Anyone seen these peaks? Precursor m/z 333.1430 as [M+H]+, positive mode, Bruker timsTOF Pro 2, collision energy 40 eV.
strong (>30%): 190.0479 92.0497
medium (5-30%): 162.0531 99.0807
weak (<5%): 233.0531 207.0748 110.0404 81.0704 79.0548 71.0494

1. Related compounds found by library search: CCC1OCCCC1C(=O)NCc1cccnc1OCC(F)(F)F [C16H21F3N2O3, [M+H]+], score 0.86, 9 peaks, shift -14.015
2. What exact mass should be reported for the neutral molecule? 332.1348
3. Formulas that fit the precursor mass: C10H25FN4O3S2 (+1.5 ppm), C14H24ClF3O3 (-2.7 ppm), C15H19F3N2O3 (+2.8 ppm); 61 CHNOPSFCl formulas within 10 ppm
4. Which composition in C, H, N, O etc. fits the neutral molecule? C15H19F3N2O3
5. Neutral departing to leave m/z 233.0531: C6H12O
6. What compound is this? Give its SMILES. CC1OCCCC1C(=O)NCc1cccnc1OCC(F)(F)F
